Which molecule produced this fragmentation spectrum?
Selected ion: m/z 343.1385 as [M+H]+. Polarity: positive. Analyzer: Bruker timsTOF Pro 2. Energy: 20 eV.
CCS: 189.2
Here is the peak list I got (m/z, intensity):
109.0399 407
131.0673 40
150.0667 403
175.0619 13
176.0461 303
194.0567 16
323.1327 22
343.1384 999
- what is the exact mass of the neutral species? 342.1304
- Propose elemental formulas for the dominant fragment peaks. 176.0461 C8H6N3O2+; 150.0667 C7H8N3O+; 131.0673 C7H9F2+
- State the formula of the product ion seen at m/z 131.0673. C7H9F2+
- Which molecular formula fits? C15H17F3N4O2
- RDBE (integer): 8
- Please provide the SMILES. Cn1ccc(-c2cc(C(=O)NC(C3CCCC3)C(F)(F)F)no2)n1
